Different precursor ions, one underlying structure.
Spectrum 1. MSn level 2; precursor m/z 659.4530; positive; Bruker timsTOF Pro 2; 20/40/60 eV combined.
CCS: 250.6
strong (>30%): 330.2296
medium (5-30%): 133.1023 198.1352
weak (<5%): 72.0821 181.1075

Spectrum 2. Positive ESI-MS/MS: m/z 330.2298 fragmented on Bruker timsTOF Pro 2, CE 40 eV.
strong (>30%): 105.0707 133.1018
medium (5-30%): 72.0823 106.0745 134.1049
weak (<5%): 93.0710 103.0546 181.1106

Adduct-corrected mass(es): 329.2229 from 659.4530 as [2M+H]+; 329.2225 from 330.2298 as [M+H]+.
Q: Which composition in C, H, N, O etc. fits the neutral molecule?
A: C18H27N5O
Q: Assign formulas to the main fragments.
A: from the [M+H]+ precursor, 133.1018 C10H13+; 93.0710 C7H9+; 72.0823 C4H10N+
Q: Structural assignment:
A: Cc1cccc(C(C)(C)NC(=O)Nc2cnn(CCN(C)C)c2)c1
